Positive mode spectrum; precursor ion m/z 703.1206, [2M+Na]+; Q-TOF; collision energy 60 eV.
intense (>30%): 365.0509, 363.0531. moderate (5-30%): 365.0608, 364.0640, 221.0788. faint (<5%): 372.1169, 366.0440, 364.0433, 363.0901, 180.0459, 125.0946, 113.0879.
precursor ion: C30H34Cl2N4NaO6S2+
formula: C15H17ClN2O3S
rdbe: 8
smiles: CC1CN(C(=O)CSc2nc3cc(Cl)ccc3o2)CC(C)O1
